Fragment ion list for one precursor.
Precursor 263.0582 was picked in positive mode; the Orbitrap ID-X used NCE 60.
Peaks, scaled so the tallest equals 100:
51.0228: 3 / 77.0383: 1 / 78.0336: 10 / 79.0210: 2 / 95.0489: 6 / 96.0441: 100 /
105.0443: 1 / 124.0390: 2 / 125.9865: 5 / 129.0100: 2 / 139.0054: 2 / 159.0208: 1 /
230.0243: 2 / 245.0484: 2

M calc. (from [M+H]+): 263.0582 - 1.0073 = 262.0509 Da
Taking C13H11ClN2O2 from the 17 candidates at 5 ppm (+0.1 ppm error, RDBE 9).
The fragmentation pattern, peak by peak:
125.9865 C6H3ClO+, loss of C7H9N2O
78.0336 C5H4N+, loss of C8H8ClNO2
Which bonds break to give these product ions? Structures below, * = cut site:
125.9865 *Oc1cc(*)ccc1Cl
78.0336 *c1ccccn1
Output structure COc1cc(NC(=O)c2ccccn2)ccc1Cl, formula C13H11ClN2O2.
